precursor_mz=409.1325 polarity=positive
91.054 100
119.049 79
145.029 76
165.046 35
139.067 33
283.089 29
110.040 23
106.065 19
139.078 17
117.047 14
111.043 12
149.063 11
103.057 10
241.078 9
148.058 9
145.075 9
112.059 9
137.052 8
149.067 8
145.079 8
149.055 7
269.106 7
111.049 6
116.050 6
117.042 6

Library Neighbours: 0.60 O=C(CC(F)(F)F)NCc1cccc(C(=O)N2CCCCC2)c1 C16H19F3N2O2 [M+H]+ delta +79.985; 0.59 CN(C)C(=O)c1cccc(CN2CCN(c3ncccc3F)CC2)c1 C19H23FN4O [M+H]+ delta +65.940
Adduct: [M+NH4]+
Formula: C18H18FN3O4S
Fragments: 283.089 C16H12FN2O2+; 241.078 C14H10FN2O+; 165.046 C8H6FN2O+; 139.067 C7H8FN2+; 119.049 C8H7O+; 110.040 C6H5FN+; 106.065 C7H8N+; 91.054 C7H7+
Groups: amide, aniline nitrogen, sulfonamide, benzene ring, aryl fluoride
Smiles: c1(NC(=O)Cc2ccc(C(N)=O)cc2)cc(N2CCCS2(=O)=O)ccc1F
Instrument: Bruker timsTOF Pro 2
Collision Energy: 60 eV
Ccs: 188.7
